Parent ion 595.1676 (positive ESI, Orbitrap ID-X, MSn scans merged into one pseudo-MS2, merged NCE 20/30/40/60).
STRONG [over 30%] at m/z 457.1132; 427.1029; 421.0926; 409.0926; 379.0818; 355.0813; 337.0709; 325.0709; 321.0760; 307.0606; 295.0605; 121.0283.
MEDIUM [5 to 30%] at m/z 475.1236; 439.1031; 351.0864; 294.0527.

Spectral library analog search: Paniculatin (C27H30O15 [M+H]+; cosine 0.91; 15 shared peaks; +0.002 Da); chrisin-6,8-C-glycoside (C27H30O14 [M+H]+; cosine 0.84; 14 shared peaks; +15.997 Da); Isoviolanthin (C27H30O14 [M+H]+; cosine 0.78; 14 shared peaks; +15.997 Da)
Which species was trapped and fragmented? [M+H]+
Neutral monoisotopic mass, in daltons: 594.1585
What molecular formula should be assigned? C27H30O15
Compound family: Flavonoid glycosides
NP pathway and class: Shikimates and Phenylpropanoids; Flavonoids; Flavones
Give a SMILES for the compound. O=c1cc(-c2ccc(O)cc2)oc2c(C3OC(CO)C(O)C(O)C3O)c(O)c(C3OC(CO)C(O)C(O)C3O)c(O)c12
What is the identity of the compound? Vicenin 2
